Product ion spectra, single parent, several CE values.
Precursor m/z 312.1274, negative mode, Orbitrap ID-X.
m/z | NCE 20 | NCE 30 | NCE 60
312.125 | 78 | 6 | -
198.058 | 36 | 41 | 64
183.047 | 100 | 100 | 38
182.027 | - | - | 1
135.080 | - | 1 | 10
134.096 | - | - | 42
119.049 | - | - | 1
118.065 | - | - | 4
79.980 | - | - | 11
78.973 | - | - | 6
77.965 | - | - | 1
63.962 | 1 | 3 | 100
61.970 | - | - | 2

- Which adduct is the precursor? [M-H]-
- Annotate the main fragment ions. 198.058 C9H12NO2S-, 79.980 H2NO2S-, 63.962 O2S-
- What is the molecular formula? C15H23NO4S
- Connectivity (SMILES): CCCCC(NS(=O)(=O)c1ccc(C(C)C)cc1)C(=O)O
